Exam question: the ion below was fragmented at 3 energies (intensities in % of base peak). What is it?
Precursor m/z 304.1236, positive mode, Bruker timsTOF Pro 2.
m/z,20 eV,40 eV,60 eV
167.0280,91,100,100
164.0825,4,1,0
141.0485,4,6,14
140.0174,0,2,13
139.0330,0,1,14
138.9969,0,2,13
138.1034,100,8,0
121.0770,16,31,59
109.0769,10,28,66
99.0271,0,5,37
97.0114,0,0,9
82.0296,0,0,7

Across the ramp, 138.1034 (C7H12N3+) is the base peak at the low end and 167.0280 (C7H7N2OS+) at the high end.
Adduct: [M+H]+
Formula: C14H17N5OS
Smiles: Cc1cnc(CCNC(=O)Nc2nc3c(s2)CCC3)nc1
